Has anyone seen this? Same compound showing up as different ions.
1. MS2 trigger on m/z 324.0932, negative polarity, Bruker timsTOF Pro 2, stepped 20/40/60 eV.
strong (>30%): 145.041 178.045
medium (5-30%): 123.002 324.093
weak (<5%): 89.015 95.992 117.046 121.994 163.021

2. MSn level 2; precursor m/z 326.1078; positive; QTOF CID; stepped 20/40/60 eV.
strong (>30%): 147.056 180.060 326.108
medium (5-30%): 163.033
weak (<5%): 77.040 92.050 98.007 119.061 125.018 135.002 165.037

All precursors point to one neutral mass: 325.1005 from 324.0932 as [M-H]-; 325.1005 from 326.1078 as [M+H]+.
1. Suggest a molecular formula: C16H15N5OS
2. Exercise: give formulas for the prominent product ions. from the [M+H]+ precursor, 180.060 C8H10N3S+; 163.033 C8H7N2S+; 147.056 C8H7N2O+; 135.002 C6H3N2S+
3. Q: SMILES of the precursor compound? CCc1nc(NCc2ccc3[nH]c(=O)[nH]c3c2)c2ccsc2n1
